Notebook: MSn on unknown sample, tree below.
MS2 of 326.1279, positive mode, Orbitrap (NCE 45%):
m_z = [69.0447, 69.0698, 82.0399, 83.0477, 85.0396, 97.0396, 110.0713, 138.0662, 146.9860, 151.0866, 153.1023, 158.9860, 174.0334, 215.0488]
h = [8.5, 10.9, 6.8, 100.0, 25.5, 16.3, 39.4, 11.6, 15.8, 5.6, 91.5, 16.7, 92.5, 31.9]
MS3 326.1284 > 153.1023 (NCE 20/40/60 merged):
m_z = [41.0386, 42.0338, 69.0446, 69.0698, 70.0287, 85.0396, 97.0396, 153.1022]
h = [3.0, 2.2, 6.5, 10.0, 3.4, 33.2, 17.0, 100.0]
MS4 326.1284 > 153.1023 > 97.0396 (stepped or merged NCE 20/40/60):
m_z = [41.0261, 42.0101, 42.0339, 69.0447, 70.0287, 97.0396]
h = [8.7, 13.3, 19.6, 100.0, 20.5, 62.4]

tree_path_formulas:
C13H20N5O3S+ -(C5H7N3O2S)-> C8H13N2O+ -(C4H8)-> C4H5N2O+
Adduct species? [M+H]+. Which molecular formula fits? C13H19N5O3S. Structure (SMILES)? CCn1nccc1NS(=O)(=O)c1cnn2c1OCC(C)(C)C2. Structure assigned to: N-(1-ethyl-1H-pyrazol-5-yl)-6,6-dimethyl-5H,6H,7H-pyrazolo[3,2-b][1,3]oxazine-3-sulfonamide.
